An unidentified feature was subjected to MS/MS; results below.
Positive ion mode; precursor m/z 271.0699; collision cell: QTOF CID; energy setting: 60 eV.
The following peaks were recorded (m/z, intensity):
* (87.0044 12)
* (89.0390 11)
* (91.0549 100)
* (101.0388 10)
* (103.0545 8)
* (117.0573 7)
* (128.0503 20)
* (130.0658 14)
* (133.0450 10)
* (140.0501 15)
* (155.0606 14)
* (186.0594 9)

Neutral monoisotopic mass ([M+H]+): 271.0699 - 1.0073 = 270.0626 Da
Accurate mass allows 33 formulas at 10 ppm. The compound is C12H9F3N2O2 (+3.7 ppm, 8 rings plus double bonds).
Subformula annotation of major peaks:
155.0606 C10H7N2+, loss of C2H3F3O2
89.0390 C7H5+, loss of C5H5F3N2O2
Substructure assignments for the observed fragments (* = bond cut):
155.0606 *c1cnn(-c2cccc(C)c2)c1*
89.0390 *c1cccc(C)c1
Candidate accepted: Cc1cccc(-n2ncc(C(=O)O)c2C(F)(F)F)c1, C12H9F3N2O2.
